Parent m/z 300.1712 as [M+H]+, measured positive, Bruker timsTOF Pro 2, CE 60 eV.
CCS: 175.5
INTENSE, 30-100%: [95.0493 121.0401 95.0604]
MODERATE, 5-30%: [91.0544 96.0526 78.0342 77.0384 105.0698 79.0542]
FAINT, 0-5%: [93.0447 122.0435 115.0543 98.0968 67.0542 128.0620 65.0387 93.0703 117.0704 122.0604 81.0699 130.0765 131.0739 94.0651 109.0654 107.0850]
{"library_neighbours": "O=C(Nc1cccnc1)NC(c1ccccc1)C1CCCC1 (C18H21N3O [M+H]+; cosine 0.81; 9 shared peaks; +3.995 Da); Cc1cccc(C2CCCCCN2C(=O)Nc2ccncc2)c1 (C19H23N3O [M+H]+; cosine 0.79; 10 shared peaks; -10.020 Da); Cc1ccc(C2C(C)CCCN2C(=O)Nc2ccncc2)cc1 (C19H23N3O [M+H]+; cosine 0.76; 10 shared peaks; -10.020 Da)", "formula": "C17H21N3O2", "precursor_ion": "C17H22N3O2+", "fragments": "121.0401 C6H5N2O+; 95.0604 C5H7N2+; 95.0493 C6H7O+; 91.0544 C7H7+; 78.0342 C5H4N+", "smiles": "Cc1ccc(C2CC(C)CCN2C(=O)Nc2ccncc2)o1"}
